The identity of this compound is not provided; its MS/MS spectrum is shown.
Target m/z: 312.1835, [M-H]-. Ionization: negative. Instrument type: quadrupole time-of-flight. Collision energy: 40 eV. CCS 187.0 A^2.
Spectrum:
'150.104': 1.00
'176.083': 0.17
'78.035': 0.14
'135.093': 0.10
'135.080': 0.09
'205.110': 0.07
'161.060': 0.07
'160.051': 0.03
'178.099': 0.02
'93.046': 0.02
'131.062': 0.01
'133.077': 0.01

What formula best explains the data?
C17H23N5O
Anyone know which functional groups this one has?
urea, pyridine, pyrimidine
Inferred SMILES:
CC(c1cccnc1)N(C)C(=O)Nc1cnc(C(C)(C)C)nc1
